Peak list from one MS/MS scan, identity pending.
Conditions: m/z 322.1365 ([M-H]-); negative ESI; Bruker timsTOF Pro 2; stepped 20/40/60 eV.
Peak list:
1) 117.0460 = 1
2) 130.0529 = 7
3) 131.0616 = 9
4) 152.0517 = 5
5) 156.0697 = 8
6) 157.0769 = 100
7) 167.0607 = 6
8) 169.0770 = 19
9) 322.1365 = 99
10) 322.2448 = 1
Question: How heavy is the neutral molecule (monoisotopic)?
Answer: 323.1434
Question: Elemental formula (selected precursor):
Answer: C19H17FN3O-
Question: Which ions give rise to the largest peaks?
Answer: 169.0770 C11H9N2-, 157.0769 C10H9N2-, 131.0616 C8H7N2-
Question: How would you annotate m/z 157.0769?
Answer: C10H9N2-
Question: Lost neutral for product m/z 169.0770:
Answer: C8H8FNO
Question: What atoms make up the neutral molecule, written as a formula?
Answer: C19H18FN3O
Question: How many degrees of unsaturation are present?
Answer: 12
Question: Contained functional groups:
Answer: amide, benzene ring, pyrrolidine, imidazole, aryl fluoride
Question: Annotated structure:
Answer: O=C(c1ccc(C)c(F)c1)N1CCCC1c1nc2ccccc2[nH]1
